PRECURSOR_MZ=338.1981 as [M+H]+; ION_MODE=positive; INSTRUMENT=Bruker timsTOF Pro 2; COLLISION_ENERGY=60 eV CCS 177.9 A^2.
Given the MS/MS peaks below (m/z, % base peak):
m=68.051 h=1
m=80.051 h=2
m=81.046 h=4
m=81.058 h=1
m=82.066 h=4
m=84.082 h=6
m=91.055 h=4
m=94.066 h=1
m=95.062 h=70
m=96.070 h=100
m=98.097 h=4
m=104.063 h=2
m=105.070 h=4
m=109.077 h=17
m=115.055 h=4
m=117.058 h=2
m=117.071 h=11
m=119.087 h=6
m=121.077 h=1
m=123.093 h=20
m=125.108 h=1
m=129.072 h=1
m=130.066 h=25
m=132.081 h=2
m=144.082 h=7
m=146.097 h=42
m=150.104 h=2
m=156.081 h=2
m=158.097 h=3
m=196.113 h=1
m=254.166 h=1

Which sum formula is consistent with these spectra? C19H23N5O. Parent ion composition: C19H24N5O+. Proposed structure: Cc1nnc(C2Cc3ccccc3CN2CCCc2cncn2C)o1.
